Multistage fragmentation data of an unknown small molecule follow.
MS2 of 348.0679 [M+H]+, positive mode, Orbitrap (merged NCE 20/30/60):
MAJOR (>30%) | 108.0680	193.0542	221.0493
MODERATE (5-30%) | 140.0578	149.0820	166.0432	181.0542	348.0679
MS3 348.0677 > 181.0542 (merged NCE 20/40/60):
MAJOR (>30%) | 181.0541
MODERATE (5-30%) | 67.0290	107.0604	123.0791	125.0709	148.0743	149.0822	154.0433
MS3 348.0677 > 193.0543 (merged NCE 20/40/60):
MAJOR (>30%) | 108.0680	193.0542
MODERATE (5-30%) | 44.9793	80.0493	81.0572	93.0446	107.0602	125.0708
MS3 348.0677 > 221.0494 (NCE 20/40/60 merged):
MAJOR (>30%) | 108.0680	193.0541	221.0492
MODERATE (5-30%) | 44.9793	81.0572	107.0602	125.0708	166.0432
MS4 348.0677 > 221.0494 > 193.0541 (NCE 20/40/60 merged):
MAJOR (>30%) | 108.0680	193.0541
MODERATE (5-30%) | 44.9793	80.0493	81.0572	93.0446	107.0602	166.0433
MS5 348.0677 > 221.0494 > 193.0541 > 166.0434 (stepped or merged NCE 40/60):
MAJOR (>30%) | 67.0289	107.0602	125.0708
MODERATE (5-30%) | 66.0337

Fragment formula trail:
C15H15ClN5OS+ -(C8H6ClNO)-> C7H9N4S+
C15H15ClN5OS+ -(C7H6ClNO)-> C8H9N4S+
C15H15ClN5OS+ -(C6H6ClN)-> C9H9N4OS+ -(CO)-> C8H9N4S+ -(CHN)-> C7H8N3S+
formula: C15H14ClN5OS
smiles: Cc1cc(C)n2nc(SCC(=O)Nc3ccc(Cl)cc3)nc2n1
